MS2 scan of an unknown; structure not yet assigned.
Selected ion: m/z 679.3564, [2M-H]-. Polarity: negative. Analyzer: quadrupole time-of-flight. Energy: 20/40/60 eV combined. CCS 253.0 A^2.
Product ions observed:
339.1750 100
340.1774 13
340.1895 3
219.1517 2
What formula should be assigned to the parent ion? C34H55N4O6S2-
Can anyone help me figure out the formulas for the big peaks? 339.1750 C17H27N2O3S-
Propose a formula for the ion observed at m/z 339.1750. C17H27N2O3S-
What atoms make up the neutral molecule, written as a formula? C17H28N2O3S
How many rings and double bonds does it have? 5
Best-matching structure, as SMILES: CC(C)CS(=O)(=O)N1CCC(NC(C)c2cccc(O)c2)CC1
